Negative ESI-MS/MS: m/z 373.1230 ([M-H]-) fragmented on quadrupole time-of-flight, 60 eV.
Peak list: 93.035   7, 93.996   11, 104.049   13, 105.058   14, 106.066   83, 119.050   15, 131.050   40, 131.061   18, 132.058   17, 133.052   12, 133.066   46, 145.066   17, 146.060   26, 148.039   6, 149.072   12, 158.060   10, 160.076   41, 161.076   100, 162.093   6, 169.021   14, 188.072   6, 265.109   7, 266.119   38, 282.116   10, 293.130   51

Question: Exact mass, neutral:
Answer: 374.1300
Question: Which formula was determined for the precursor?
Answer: C19H21N2O4S-
Question: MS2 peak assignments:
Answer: 266.119 C17H16NO2-; 160.076 C10H10NO-; 146.060 C9H8NO-; 145.066 C10H9O-; 133.066 C9H9O-; 132.058 C9H8O-; 131.050 C9H7O-; 106.066 C7H8N-
Question: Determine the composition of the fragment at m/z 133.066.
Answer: C9H9O-
Question: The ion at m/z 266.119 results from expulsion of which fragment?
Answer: C2H5NO2S
Question: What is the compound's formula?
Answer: C19H22N2O4S
Question: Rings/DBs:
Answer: 10
Question: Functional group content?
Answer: amide, methoxy, sulfonamide, benzene ring
Question: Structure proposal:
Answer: CNS(=O)(=O)c1ccc(C(=O)N2CCc3ccc(OC)cc3CC2)cc1
Question: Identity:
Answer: 4-(7-methoxy-2,3,4,5-tetrahydro-1H-3-benzazepine-3-carbonyl)-N-methylbenzene-1-sulfonamide
